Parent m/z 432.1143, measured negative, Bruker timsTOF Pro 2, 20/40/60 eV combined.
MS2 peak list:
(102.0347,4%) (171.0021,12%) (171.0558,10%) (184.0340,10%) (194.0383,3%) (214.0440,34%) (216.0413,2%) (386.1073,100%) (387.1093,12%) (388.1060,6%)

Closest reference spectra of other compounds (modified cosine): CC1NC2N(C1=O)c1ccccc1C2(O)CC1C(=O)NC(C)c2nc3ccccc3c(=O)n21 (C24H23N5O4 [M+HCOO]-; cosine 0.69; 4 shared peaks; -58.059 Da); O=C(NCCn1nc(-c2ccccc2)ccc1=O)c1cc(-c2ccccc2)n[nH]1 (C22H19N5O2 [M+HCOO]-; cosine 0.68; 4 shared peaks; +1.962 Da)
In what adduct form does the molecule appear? [M+HCOO]-
Which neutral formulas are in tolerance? C20H19ClFN3O2 (+2.9 ppm), C15H19F2N5O3S (-4.1 ppm), C12H17N7O8 (+5.8 ppm); 128 CHNOPSFCl formulas within 10 ppm
Top-ranked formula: C20H19ClFN3O2
Which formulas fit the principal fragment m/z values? 386.1073 C20H18ClFN3O2-; 214.0440 C10H10ClFNO-; 184.0340 C9H8ClFN-; 171.0558 C10H7N2O-; 171.0021 C8H5ClFO-; 102.0347 C7H4N-
Detected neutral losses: CH2O2 (formic acid from the adduct) to 386.1073
Structure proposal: CC(NC(=O)N1CCOC(c2ccc(F)c(Cl)c2)C1)c1cccc(C#N)c1
What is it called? 2-(3-chloro-4-fluorophenyl)-N-[1-(3-cyanophenyl)ethyl]morpholine-4-carboxamide
